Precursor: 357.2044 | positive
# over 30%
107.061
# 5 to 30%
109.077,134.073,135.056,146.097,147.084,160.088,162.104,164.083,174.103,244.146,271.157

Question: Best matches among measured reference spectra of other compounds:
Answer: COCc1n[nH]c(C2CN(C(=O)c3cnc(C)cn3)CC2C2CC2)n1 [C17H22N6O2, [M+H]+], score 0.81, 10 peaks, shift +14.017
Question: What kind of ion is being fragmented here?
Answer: [M+H]+
Question: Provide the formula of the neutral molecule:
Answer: C18H24N6O2
Question: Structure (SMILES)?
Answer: COCc1n[nH]c(C2CN(C(=O)c3cc(C)nc(C)n3)CC2C2CC2)n1
Question: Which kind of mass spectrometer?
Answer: Bruker timsTOF Pro 2
Question: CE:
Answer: 40 eV
Question: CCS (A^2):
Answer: 183.4
